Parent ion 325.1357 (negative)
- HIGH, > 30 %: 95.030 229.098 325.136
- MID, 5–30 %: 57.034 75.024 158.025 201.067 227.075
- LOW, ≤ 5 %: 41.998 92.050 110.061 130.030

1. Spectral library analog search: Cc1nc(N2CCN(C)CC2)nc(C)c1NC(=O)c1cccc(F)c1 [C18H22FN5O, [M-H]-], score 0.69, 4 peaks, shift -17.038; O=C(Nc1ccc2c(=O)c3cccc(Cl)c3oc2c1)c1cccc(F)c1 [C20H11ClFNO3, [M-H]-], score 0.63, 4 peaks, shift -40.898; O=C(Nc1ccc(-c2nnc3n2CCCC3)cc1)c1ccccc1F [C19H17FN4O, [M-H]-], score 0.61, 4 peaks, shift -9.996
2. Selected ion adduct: [M-H]-
3. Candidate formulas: C19H19FN2O2 (-0.2 ppm), C20H23O2P (-1.8 ppm), C12H16F2N8O (+4.5 ppm); 22 CHNOPSFCl formulas within 5 ppm
4. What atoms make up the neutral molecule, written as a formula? C19H19FN2O2
5. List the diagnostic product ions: 41.998 = cyanate
6. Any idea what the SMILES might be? O=C(Nc1ccc(CC(=O)N2CCCC2)cc1)c1cccc(F)c1
7. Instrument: Orbitrap ID-X, MSn scans merged into one pseudo-MS2
8. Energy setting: merged NCE 20/40/45/60
